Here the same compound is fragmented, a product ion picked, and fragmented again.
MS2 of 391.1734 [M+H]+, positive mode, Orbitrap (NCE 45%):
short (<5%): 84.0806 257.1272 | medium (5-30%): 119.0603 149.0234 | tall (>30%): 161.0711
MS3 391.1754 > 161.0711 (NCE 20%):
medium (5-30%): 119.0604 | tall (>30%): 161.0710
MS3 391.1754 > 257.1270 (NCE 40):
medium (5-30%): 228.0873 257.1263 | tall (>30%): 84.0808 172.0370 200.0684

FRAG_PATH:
C20H22F3N4O+ -(C11H13F3N2)-> C9H9N2O+
C20H22F3N4O+ -(C7H6N2O)-> C13H16F3N2+
formula	C20H21F3N4O
smiles	O=c1[nH]c2ccccc2n1CCN1CCN(c2cccc(C(F)(F)F)c2)CC1
name	Flibanserin
